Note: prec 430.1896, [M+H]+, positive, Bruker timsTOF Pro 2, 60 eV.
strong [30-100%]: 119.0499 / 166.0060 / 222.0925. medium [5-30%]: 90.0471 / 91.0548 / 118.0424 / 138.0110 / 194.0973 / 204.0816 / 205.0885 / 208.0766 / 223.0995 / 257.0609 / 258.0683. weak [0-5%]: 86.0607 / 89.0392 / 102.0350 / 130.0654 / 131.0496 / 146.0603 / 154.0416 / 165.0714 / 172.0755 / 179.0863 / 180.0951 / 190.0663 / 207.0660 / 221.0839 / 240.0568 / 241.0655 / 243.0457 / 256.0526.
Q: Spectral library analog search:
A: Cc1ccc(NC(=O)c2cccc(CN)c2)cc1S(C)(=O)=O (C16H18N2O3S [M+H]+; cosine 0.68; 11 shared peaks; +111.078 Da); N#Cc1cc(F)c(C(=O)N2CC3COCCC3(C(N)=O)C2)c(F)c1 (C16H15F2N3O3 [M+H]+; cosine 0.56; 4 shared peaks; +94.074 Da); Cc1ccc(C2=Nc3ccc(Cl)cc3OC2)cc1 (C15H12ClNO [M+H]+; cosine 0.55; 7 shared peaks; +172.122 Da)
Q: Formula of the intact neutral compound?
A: C23H28ClN3O3
Q: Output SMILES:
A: O=C(Nc1ccc(Cl)c(CN2CCOCC2)c1)c1cccc(CN2CCOCC2)c1
